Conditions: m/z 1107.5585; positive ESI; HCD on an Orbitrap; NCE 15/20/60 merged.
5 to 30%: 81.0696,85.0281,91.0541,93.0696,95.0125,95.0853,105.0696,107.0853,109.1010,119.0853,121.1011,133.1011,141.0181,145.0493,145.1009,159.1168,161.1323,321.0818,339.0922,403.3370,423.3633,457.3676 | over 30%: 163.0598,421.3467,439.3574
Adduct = [M+H]+
Neutral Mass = 1106.5509
Formula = C53H86O24
Smiles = CC1(C)CC2C3=CCC4C5(C)CCC(OC6OC(C(=O)O)C(O)C(O)C6OC6OC(CO)C(O)C(O)C6O)C(C)(CO)C5CCC4(C)C3(C)CCC2(C)C(OC2OCC(O)C(OC3OC(CO)C(O)C(O)C3O)C2O)C1O
